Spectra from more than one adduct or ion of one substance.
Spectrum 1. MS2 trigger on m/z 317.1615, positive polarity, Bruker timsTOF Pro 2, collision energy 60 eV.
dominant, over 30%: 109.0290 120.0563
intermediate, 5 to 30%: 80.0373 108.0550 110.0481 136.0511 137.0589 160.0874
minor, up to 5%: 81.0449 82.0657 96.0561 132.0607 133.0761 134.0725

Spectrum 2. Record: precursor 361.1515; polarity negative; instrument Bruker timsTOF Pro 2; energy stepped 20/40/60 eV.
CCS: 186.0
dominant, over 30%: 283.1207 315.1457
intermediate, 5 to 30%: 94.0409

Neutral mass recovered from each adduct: 316.1542 from 317.1615 as [M+H]+; 316.1533 from 361.1515 as [M+HCOO]-.
FORMULA: C16H20N4O3
FRAGMENTS: from the [M+HCOO]- precursor, 315.1457 C16H19N4O3-; 283.1207 C15H15N4O2-; 94.0409 C4H4N3-
NAME: N-{[(2R,4R)-4-methoxy-1-(pyrimidin-4-yl)pyrrolidin-2-yl]methyl}-4-methylfuran-3-carboxamide
SMILES: c1occ(C(=O)NCC2CC(OC)CN2c2ccncn2)c1C
